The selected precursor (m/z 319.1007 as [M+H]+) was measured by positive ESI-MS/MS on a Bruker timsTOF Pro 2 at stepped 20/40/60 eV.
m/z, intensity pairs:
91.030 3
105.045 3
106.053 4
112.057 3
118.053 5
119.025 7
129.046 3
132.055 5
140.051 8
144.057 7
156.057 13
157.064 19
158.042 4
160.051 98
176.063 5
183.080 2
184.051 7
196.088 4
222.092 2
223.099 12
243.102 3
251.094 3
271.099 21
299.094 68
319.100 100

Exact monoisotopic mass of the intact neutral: 318.0928. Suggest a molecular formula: C15H12F2N4O2. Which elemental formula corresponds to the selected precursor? C15H13F2N4O2+. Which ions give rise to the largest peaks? 299.094 C15H12FN4O2+, 271.099 C14H12FN4O+, 160.051 C8H6N3O+. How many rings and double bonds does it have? 11. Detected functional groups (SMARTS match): amide, pyridine, imidazole. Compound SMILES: O=C(Nc1cccc2nccn12)c1oc(C2CC2)nc1C(F)F.
